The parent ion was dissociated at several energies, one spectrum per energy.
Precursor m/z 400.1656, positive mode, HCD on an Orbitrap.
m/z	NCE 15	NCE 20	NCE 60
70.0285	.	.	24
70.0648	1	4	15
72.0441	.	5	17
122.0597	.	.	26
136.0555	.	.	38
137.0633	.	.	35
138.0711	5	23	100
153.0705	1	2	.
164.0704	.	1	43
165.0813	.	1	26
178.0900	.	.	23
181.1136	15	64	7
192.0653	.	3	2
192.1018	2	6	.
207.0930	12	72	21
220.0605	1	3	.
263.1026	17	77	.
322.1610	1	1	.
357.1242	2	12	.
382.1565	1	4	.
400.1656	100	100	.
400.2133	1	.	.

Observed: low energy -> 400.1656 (C21H23FN3O4+) base peak; high energy -> 138.0711 (C8H9FN+) base peak.
What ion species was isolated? [M+H]+. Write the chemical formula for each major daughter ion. 357.1242 C19H18FN2O4+; 263.1026 C13H15N2O4+; 207.0930 C11H12FN2O+; 181.1136 C10H14FN2+; 178.0900 C10H11FN2+; 165.0813 C9H10FN2+; 164.0704 C9H10NO2+; 138.0711 C8H9FN+. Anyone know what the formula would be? C21H22FN3O4. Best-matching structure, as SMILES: CC1(C)Oc2ccc(NC(=O)C(=O)N3CCN(c4ccc(F)cc4)CC3)cc2O1.
